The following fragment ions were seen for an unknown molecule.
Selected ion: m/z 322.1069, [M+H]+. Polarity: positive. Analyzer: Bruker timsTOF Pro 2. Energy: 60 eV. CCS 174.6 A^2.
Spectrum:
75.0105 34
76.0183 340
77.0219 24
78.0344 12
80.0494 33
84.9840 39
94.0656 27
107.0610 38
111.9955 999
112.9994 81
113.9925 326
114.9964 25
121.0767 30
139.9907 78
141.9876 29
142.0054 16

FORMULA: C14H16ClN5O2
SMILES: COC1CN(C(=O)c2cncc(Cl)c2)CC1c1cn(C)nn1
NAME: 3-chloro-5-[(3S,4S)-3-methoxy-4-(1-methyl-1H-1,2,3-triazol-4-yl)pyrrolidine-1-carbonyl]pyridine
